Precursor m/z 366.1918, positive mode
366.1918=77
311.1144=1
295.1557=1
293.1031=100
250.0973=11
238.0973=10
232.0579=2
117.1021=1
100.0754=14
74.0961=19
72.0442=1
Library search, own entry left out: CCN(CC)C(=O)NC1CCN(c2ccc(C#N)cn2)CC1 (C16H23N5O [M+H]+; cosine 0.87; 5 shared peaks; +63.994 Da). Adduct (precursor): [M+H]+. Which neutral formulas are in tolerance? C20H23N5O2 (-1.8 ppm), C19H27NO6 (+1.9 ppm), C13H28F4N3O2P (-2.7 ppm), C14H28ClN5O4 (+4.2 ppm); 22 CHNOPSFCl formulas within 5 ppm. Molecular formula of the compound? C20H23N5O2. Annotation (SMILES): N1(C(=O)N(CC)CC)CCc2nc3cc(-c4ccccc4)[nH]n3c(=O)c2C1. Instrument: Orbitrap ID-X. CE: 20% (normalized).
